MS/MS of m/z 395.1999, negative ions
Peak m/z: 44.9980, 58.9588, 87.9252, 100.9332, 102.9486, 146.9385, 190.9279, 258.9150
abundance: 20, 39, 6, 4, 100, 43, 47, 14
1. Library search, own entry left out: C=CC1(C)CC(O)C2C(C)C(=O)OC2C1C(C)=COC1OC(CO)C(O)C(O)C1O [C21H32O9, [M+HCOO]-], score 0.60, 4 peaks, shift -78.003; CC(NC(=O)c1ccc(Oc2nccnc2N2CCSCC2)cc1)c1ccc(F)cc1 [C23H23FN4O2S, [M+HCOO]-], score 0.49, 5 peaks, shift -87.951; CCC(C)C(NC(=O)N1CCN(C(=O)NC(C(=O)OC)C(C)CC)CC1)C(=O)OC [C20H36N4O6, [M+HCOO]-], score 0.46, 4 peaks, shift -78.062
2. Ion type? [M+Cl]-
3. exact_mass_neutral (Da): 360.2301
4. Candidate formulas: C22H32O4 (+1.2 ppm), C20H34F2OS (+1.8 ppm), C10H27F3N10O (-4.6 ppm); 14 CHNOPSFCl formulas within 5 ppm
5. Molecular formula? C22H32O4
6. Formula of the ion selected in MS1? C22H32ClO4-
7. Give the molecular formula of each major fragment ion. 44.9980 CHO2-
8. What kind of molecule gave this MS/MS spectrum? Fatty Acyls / Eicosanoids
9. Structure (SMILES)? OC(C=CC1C(O)CC2CC(=CCCCC(=O)O)CC21)C(C)CC#CC
10. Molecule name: Iloprost
11. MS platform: Orbitrap ID-X, MSn scans merged into one pseudo-MS2
12. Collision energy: NCE 15/20/40/60 merged
